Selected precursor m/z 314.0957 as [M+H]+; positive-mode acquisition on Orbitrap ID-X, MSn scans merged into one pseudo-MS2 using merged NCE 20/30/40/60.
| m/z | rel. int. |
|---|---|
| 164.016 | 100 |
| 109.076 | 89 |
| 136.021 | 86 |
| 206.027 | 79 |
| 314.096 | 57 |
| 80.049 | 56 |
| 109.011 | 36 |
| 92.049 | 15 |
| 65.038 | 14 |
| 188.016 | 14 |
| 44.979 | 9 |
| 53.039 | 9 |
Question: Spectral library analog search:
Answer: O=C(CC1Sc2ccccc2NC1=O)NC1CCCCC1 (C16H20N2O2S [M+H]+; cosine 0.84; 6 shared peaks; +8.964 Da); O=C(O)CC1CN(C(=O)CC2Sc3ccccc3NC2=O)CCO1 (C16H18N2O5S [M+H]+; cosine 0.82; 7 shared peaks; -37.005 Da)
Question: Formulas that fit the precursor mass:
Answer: C16H15N3O2S (-0.2 ppm), C11H18F2NO5P (-2.1 ppm), C10H18Cl2FN5O (+3.8 ppm), C9H18ClFN5O2P (+4.3 ppm), C11H10F3N7O (-4.7 ppm); 26 CHNOPSFCl formulas within 5 ppm
Question: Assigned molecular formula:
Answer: C16H15N3O2S
Question: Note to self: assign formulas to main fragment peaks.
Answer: 206.027 C10H8NO2S+, 164.016 C8H6NOS+, 136.021 C7H6NS+, 109.076 C6H9N2+, 80.049 C5H6N+
Question: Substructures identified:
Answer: amide; lactam; thioether; benzene ring; pyridine
Question: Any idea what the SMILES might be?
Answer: O=C(CC1Sc2ccccc2NC1=O)NCc1cccnc1
